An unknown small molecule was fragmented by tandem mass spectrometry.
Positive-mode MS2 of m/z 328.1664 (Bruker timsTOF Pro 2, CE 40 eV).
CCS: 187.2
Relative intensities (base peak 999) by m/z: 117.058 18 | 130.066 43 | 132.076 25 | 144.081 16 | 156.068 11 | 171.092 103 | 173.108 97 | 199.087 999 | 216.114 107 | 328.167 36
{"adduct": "[M+H]+", "formula": "C18H21N3O3", "smiles": "C1C(NC(=O)c2ccc(-n3nc(C)cc3C)cc2)CCC1C(=O)O", "name": "3-[4-(3,5-dimethyl-1H-pyrazol-1-yl)benzamido]cyclopentane-1-carboxylic acid"}
